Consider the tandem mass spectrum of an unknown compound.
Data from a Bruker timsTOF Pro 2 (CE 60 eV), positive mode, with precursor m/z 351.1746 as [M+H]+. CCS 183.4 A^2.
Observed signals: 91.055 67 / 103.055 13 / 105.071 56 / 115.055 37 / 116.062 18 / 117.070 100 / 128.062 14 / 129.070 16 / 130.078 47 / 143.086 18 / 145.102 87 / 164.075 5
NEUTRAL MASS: 350.1664
PRECURSOR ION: C18H27N2O3S+
FRAGMENTS: 145.102 C11H13+; 143.086 C11H11+; 130.078 C10H10+; 117.070 C9H9+; 116.062 C9H8+; 115.055 C9H7+; 105.071 C8H9+; 91.055 C7H7+
DIAGNOSTIC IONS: 91.055 = benzyl/tropylium
FORMULA: C18H26N2O3S
RDBE: 7
GROUPS: urea; benzene ring
SMILES: CC1C(C)S(=O)(=O)CCN1C(=O)NC1CCCCc2ccccc21
